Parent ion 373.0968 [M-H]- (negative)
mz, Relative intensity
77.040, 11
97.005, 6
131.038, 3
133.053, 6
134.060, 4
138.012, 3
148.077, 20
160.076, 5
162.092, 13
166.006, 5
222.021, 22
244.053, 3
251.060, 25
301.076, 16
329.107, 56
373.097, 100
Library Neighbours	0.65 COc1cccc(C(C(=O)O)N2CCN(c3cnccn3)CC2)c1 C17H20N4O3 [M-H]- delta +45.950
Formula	C19H19ClN2O4
Fragments	329.107 C18H18ClN2O2-; 301.076 C16H14ClN2O2-; 251.060 C12H12ClN2O2-; 166.006 C8H5ClNO-; 162.092 C10H12NO-; 160.076 C10H10NO-; 148.077 C9H10NO-; 77.040 C6H5-
Neutral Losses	CO2 (carbon dioxide) to 329.107
Smiles	O=C(c1ccc(C(=O)O)cc1)N(CC)CC(=O)NCc1ccc(Cl)cc1
Instrument	Bruker timsTOF Pro 2
Collision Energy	20/40/60 eV combined
Ccs	191.2
